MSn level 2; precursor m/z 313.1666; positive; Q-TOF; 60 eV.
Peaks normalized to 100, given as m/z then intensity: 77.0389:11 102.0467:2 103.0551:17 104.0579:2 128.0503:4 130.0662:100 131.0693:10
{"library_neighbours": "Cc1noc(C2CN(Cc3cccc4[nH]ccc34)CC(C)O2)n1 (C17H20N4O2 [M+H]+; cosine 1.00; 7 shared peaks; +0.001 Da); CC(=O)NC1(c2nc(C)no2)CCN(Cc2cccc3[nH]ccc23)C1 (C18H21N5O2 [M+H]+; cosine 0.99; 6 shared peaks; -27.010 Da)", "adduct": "[M+H]+", "neutral_mass": "312.1586", "formula": "C17H20N4O2", "precursor_ion": "C17H21N4O2+", "fragments": "130.0662 C9H8N+; 128.0503 C9H6N+; 77.0389 C6H5+", "diagnostic_ions": "77.0389 = phenyl", "smiles": "Cc1noc(C2CCC(CNCc3cccc4[nH]ccc34)O2)n1"}
